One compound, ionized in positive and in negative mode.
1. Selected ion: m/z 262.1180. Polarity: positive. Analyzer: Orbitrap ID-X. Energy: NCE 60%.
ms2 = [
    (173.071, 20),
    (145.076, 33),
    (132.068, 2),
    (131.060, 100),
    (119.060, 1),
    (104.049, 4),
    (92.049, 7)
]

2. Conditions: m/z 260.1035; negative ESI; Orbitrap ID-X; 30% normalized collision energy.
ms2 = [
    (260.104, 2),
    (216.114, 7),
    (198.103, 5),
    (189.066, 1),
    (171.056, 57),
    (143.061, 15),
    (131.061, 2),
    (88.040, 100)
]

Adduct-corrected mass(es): 261.1107 from 262.1180 as [M+H]+; 261.1108 from 260.1035 as [M-H]-.
- What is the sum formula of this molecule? C13H15N3O3
- Major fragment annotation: from the [M-H]- precursor, 216.114 C12H14N3O-; 198.103 C12H12N3-; 171.056 C10H7N2O-; 143.061 C9H7N2-; 88.040 C3H6NO2-
- Inferred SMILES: CC(NC(=O)CCc1nc2ccccc2[nH]1)C(=O)O
